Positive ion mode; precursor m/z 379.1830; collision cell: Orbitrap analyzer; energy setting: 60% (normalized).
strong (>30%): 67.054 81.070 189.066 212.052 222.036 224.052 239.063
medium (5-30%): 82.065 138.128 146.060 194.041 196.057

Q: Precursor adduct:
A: [M+H]+
Q: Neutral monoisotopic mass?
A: 378.1755
Q: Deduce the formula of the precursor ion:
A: C20H25F2N2O3+
Q: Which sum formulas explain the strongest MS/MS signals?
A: 239.063 C11H9F2N2O2+, 224.052 C11H8F2NO2+, 189.066 C10H9N2O2+
Q: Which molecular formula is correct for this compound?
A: C20H24F2N2O3
Q: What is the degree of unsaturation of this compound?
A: 9
Q: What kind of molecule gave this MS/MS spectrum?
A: Quinoline carboxamides
Q: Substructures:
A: amide; alcohol; benzene ring; pyridine
Q: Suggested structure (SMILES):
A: CC(C)(O)C1CCC(NC(=O)c2cnc3cc(OC(F)F)ccc3c2)CC1
Q: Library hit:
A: HPGDS inhibitor 2
